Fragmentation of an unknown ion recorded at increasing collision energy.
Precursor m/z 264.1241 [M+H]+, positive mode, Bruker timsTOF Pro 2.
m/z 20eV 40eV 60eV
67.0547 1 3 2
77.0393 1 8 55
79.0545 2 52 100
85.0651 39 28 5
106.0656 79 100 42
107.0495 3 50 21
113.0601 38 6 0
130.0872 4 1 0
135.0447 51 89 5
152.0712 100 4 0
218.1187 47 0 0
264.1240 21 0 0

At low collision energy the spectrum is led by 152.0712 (C8H10NO2+); at high energy, 79.0545 (C6H7+) takes over.
Formula: C14H17NO4
Smiles: O=C(NC(C(=O)O)c1ccccc1)C1CCCOC1
